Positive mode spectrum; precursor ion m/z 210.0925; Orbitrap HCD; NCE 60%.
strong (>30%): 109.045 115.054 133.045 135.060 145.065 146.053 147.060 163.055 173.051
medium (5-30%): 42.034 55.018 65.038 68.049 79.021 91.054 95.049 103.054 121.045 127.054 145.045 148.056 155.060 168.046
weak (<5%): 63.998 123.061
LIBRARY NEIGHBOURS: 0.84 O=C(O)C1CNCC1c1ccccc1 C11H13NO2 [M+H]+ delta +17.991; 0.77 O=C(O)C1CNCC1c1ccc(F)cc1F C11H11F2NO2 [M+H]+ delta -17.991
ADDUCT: [M+H]+
FORMULA: C11H12FNO2
FRAGMENTS: 163.055 C10H8FO+, 146.053 C10H7F+, 135.060 C9H8F+, 115.054 C9H7+, 109.045 C7H6F+
DIAGNOSTIC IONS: 109.045 = fluorobenzyl
SMILES: O=C(O)C1CNCC1c1cccc(F)c1
